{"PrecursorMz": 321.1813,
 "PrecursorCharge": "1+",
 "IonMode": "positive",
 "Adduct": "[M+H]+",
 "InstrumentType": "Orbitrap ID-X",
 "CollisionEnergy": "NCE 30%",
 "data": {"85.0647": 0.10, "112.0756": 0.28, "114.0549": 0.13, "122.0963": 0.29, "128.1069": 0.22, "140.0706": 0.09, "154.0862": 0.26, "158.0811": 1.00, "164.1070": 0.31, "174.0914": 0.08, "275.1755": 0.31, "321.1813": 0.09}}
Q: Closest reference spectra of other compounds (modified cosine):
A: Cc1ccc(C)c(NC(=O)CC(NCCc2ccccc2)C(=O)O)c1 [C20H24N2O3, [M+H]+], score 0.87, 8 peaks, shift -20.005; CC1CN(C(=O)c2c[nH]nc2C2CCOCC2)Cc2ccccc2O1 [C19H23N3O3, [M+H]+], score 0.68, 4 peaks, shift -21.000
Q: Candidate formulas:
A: C17H24N2O4 (+1.3 ppm), C15H26F2N2OS (+2.0 ppm), C16H29ClO4 (-4.4 ppm); 13 CHNOPSFCl formulas within 5 ppm
Q: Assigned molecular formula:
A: C17H24N2O4
Q: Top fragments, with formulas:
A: 275.1755 C16H23N2O2+, 164.1070 C10H14NO+, 158.0811 C7H12NO3+, 154.0862 C8H12NO2+, 128.1069 C7H14NO+, 122.0963 C8H12N+, 114.0549 C5H8NO2+, 112.0756 C6H10NO+
Q: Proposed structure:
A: CCc1ccccc1NC(=O)CC(NCC1CCCO1)C(=O)O
